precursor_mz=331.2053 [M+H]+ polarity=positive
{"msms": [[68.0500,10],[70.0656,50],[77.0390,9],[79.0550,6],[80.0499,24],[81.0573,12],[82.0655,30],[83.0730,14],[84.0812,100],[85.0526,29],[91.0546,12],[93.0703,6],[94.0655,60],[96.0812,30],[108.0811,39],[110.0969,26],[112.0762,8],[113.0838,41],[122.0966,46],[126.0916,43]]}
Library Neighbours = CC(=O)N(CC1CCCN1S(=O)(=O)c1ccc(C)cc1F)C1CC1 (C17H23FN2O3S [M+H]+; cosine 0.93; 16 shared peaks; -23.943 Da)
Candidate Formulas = C14H24F2N6O (+0.2 ppm), C16H30N2O3S (+0.9 ppm), C16H28ClFN4 (-1.9 ppm), C17H31O4P (+6.1 ppm); 21 CHNOPSFCl formulas within 10 ppm
Formula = C16H30N2O3S
Diagnostic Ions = 70.0656 = pyrrolinium (proline/pyrrolidine immonium)
Smiles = CC(=O)N(CC1CCCN1S(=O)(=O)CCC(C)(C)C)C1CC1
Instrument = Bruker timsTOF Pro 2
Collision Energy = 60 eV
Ccs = 180.8
